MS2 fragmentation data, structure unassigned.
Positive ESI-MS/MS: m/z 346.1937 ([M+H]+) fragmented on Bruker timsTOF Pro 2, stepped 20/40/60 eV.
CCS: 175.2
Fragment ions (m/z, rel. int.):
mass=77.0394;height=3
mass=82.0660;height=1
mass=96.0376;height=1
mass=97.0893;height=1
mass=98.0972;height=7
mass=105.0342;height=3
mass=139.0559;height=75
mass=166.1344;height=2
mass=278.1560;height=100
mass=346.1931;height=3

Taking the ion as [M+H]+, the neutral mass is 346.1937 - 1.0073 = 345.1864 Da.
Of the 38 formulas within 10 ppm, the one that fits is C19H24FN3O2 (+3.4 ppm, RDBE 9).
What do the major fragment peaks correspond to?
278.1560 C16H21FNO2+, loss of C3H4N2
139.0559 C8H8FO+, loss of C11H17N3O
98.0972 C6H12N+, loss of C13H13FN2O2
Interpreted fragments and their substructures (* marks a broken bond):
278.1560 *CC1CCCCN1C(=O)CCc1ccc(OC)c(F)c1
139.0559 *Cc1ccc(OC)c(F)c1
98.0972 *CC1CCCCN1*
ID: COc1ccc(CCC(=O)N2CCCCC2Cn2cccn2)cc1F  FORMULA: C19H24FN3O2
